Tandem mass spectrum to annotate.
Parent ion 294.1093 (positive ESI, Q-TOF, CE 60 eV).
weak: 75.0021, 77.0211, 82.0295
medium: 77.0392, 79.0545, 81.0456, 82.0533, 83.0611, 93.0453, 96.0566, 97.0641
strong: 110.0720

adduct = [M+H]+
precursor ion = C11H18F2N3O2S+
fragments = 93.0453 C5H5N2+, 83.0611 C4H7N2+, 82.0533 C4H6N2+, 79.0545 C6H7+, 77.0211 C3H3F2+
formula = C11H17F2N3O2S
smiles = CN(c1ccn(C)n1)S(=O)(=O)CC1C(C)(C)C1(F)F
name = 1-(2,2-difluoro-3,3-dimethylcyclopropyl)-N-methyl-N-(1-methyl-1H-pyrazol-3-yl)methanesulfonamide
